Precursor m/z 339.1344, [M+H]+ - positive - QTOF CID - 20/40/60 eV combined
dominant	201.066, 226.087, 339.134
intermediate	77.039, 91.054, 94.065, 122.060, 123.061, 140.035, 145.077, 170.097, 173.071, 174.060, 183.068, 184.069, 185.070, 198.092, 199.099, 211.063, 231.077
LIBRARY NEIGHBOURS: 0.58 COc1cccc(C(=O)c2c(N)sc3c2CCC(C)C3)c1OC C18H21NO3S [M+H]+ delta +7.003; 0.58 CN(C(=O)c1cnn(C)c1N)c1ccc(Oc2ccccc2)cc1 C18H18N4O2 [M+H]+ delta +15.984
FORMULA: C19H18N2O4
FRAGMENTS: 226.087 C14H12NO2+; 201.066 C11H9N2O2+; 140.035 C6H6NO3+
DIAGNOSTIC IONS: 77.039 = phenyl
SMILES: COCc1cc(C(=O)N(C)c2ccccc2Oc2ccccc2)no1
